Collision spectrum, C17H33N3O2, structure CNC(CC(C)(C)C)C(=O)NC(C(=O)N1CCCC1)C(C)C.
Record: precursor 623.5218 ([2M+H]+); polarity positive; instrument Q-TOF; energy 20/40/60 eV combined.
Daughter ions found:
72.081 12
114.128 45
171.149 16
213.195 7
241.190 13
312.265 100
